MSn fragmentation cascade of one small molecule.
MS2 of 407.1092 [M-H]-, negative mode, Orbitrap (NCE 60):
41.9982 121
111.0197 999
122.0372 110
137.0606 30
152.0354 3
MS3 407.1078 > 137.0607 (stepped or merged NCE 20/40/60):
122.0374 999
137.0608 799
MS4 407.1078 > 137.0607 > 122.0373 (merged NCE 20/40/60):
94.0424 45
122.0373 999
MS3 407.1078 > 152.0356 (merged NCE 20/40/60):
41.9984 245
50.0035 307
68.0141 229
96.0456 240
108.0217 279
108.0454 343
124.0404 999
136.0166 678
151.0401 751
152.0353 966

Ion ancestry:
C18H19N2O9- -(C10H10N2O7)-> C8H9O2- -(CH3)-> C7H6O2-
C18H19N2O9- -(C11H13NO6)-> C7H6NO3-
Formula	C18H20N2O9
Np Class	Carbohydrates > Nucleosides
Smiles	COc1cc(O)cc(C)c1C(=O)OC1C(CO)OC(n2ccc(=O)[nH]c2=O)C1O
Name	Kipukasin I
Reported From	Aspergillus versicolor
